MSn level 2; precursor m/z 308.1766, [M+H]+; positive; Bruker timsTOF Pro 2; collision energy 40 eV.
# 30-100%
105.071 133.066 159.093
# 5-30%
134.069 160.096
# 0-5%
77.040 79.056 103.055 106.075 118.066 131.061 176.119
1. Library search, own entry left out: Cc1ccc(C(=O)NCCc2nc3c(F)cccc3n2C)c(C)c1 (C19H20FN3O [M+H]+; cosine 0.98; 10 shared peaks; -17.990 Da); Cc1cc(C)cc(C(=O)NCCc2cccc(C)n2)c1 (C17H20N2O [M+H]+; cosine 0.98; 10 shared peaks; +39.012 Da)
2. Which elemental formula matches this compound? C19H21N3O
3. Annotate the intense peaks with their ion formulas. 159.093 C10H11N2+, 133.066 C9H9O+, 105.071 C8H9+, 103.055 C8H7+, 79.056 C6H7+
4. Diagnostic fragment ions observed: 77.040 = phenyl
5. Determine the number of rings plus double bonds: 11
6. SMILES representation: CCn1c(CNC2CCOc3ccccc32)nc2ccccc21
7. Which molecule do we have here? N-[(1-ethyl-1H-1,3-benzodiazol-2-yl)methyl]-3,4-dihydro-2H-1-benzopyran-4-amine
